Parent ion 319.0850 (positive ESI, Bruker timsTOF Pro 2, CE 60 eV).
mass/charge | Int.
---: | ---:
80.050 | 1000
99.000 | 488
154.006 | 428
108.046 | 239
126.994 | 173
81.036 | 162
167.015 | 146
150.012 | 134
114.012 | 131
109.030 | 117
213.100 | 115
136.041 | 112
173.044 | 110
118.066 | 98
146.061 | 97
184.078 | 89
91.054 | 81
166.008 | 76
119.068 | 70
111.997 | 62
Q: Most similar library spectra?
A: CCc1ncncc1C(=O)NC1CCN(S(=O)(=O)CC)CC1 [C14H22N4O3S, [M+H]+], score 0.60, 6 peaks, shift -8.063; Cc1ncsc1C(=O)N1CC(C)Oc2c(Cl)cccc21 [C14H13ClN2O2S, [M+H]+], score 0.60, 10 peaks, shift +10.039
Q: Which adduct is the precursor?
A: [M+H]+
Q: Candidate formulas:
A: C16H15ClN2O3 (+1.9 ppm), C17H10N4O3 (+7.7 ppm), C14H14ClF3N2O (+9.6 ppm); 75 CHNOPSFCl formulas within 10 ppm
Q: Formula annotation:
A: C16H15ClN2O3
Q: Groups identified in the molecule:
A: amide; benzene ring; aryl chloride
Q: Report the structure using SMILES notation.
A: CC1CN(C(=O)c2ocnc2C2CC2)c2cccc(Cl)c2O1
